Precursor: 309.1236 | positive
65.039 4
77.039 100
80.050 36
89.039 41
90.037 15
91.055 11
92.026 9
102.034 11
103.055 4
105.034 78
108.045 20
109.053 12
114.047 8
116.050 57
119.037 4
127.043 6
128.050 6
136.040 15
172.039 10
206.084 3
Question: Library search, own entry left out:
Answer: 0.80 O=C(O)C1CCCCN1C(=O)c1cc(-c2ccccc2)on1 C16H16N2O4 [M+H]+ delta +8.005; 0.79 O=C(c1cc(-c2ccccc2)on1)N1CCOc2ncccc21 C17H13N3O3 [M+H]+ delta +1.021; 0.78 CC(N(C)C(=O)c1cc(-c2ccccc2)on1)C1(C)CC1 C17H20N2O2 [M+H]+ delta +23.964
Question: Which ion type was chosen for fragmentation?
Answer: [M+H]+
Question: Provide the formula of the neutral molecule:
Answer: C18H16N2O3
Question: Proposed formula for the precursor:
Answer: C18H17N2O3+
Question: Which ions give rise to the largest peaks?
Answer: 116.050 C8H6N+; 105.034 C7H5O+; 89.039 C7H5+; 80.050 C5H6N+; 77.039 C6H5+
Question: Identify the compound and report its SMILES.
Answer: c1(-c2ccccc2)cc(C(=O)Nc2ccccc2OCC)no1
Question: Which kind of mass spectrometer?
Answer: Bruker timsTOF Pro 2
Question: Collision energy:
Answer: 60 eV
Question: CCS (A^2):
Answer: 172.9
